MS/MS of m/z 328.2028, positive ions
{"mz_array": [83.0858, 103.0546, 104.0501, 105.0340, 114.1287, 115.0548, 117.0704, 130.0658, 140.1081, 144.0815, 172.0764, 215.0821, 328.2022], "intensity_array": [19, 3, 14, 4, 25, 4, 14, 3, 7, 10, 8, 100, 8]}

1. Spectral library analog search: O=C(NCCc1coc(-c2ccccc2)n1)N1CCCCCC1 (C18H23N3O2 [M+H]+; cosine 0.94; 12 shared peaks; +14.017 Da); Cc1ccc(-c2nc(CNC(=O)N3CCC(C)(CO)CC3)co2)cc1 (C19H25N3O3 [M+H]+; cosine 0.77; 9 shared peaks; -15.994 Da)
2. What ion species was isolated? [M+H]+
3. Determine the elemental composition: C19H25N3O2
4. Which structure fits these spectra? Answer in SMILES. CN(C(=O)NCCc1coc(-c2ccccc2)n1)C1CCCCC1
5. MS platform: Bruker timsTOF Pro 2
6. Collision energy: 20/40/60 eV combined
7. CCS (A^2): 181.0
